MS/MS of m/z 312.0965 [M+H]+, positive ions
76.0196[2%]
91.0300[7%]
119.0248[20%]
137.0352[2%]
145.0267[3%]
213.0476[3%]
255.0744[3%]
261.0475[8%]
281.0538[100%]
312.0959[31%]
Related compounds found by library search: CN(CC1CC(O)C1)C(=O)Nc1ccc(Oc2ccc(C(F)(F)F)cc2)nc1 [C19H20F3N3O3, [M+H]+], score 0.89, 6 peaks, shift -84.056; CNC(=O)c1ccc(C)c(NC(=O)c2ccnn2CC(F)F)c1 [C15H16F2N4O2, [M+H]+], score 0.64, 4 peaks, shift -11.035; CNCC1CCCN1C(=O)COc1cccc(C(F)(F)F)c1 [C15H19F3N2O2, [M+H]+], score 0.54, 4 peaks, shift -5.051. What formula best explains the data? C14H12F3N3O2. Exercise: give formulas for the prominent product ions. 281.0538 C13H8F3N2O2+, 261.0475 C13H7F2N2O2+, 255.0744 C12H10F3N2O+. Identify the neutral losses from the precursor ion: CH5N (methylamine) to 281.0538. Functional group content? urea; benzene ring; pyridine; trifluoromethyl. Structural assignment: CNC(=O)Nc1ccc(Oc2ccc(C(F)(F)F)cc2)nc1. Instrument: Bruker timsTOF Pro 2. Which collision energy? 20/40/60 eV combined. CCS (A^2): 172.9.
